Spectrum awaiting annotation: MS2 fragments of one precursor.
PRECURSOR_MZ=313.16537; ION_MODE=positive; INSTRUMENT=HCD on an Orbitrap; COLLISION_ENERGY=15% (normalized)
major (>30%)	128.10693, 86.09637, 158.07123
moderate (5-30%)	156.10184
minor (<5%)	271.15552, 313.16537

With [M+H]+ as the ion type, we get M = 313.16537 - 1.0073 = 312.1581.
17 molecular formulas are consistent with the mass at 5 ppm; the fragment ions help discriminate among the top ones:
C9H24N6O4S +0.4 ppm, 80%
C17H20N4O2 -1.7 ppm, 100%
C8H22FN8O2P -2.1 ppm, 100%
C10H17FN10O +3.2 ppm, 88%
Tie-break: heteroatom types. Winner C17H20N4O2 (-1.7 ppm, RDBE 10); runner-up C8H22FN8O2P needs more element kinds.
Diagnostic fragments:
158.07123 C9H8N3+, loss of C8H13NO2
128.10693 C7H14NO+, loss of C10H7N3O
86.09637 C5H12N+, loss of C12H9N3O2
Bond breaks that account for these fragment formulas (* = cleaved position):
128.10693 *C(CC(C)C)NC(C)=O
86.09637 *NC(*)CC(C)C
Identified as CC(C)CC(NC(C)=O)c1nc(-c2ccc3[nH]ccc3c2)no1 (molecular formula C17H20N4O2).
